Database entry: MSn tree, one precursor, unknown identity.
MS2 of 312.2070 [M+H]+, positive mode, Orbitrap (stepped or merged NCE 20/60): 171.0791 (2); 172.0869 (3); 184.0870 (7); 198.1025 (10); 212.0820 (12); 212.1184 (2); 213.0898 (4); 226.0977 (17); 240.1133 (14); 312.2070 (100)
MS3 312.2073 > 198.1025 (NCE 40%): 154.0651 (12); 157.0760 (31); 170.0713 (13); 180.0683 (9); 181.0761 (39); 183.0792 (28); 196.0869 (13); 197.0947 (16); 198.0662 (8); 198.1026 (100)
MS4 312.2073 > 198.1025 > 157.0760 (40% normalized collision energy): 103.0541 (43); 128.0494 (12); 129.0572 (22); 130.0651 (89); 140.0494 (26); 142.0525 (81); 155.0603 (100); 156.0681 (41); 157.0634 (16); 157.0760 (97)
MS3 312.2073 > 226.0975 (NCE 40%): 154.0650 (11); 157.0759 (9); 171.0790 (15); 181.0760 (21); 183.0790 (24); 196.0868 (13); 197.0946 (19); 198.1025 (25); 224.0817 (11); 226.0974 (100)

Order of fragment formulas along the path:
C19H26N3O+ -(C7H14O)-> C12H12N3+ -(C2H3N)-> C10H9N2+
C19H26N3O+ -(C6H14)-> C13H12N3O+
1. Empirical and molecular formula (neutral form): C19H25N3O
2. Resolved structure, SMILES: c1ccoc1-c1c(C#N)c(N)nc(CCCCC)c1CCCC
